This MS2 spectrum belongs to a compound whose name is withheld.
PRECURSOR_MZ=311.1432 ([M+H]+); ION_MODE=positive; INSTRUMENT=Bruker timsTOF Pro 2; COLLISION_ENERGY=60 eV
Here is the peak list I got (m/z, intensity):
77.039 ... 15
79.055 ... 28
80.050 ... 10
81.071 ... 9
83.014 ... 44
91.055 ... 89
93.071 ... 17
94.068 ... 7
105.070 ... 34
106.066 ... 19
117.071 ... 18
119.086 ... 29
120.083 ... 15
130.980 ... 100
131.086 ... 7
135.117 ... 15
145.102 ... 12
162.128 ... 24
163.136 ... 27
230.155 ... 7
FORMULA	C15H22N2O3S
SMILES	NC1(CNS(=O)(=O)c2ccco2)C2CC3CC(C2)CC1C3
